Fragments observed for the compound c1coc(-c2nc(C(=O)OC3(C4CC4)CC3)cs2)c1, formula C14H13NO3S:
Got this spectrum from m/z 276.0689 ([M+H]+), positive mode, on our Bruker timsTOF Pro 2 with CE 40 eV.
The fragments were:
66.046=3 <C5H6+>,77.038=49 <C6H5+>,79.054=100 <C6H7+>,81.070=31 <C6H9+>,91.054=10 <C7H7+>,103.054=4,106.029=95,111.985=3 <C4H2NOS+>,122.007=3 <C6H4NS+>,150.001=28 <C7H4NOS+>,177.996=81 <C8H4NO2S+>,179.991=4
